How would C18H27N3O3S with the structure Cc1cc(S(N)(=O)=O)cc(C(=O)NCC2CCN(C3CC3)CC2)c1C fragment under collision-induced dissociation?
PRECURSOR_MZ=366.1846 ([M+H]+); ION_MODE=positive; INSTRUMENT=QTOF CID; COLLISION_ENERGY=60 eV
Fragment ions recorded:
>30%: 77.0402 [C6H5+], 93.0712 [C7H9+], 103.0553 [C8H7+], 120.0819 [C8H10N+], 121.0659, 138.1290 [C9H16N+], 184.0437 [C8H10NO2S+], 212.0391 [C9H10NO3S+]
5-30%: 80.0509 [C5H6N+], 91.0554 [C7H7+], 136.0766 [C8H10NO+], 167.0170 [C8H7O2S+]
<5%: 79.0556 [C6H7+], 94.0665 [C6H8N+], 96.0821 [C6H10N+], 105.0579 [C7H7N+], 108.0820 [C7H10N+], 109.0898 [C7H11N+], 118.0665 [C8H8N+], 137.0607
CCS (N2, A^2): 188.7
